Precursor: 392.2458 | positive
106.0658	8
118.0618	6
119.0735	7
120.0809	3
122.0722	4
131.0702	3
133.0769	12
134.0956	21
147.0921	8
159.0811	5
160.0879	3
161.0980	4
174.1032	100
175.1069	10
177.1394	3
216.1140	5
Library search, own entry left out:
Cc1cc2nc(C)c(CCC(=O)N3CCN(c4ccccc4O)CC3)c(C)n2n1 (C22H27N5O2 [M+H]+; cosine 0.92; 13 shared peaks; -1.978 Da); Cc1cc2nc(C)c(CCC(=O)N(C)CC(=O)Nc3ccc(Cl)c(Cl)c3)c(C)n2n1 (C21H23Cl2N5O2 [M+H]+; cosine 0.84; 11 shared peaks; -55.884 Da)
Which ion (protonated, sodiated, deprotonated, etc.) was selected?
[M+H]+
Enter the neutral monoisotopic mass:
391.2372
Based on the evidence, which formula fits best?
C23H29N5O
What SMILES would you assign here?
Cc1cc2nc(C)c(CCC(=O)N3CCN(c4ccccc4C)CC3)c(C)n2n1
Name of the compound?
1-[4-(2-methylphenyl)piperazin-1-yl]-3-{2,5,7-trimethylpyrazolo[1,5-a]pyrimidin-6-yl}propan-1-one
MS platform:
Bruker timsTOF Pro 2
CE:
60 eV
CCS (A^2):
205.7
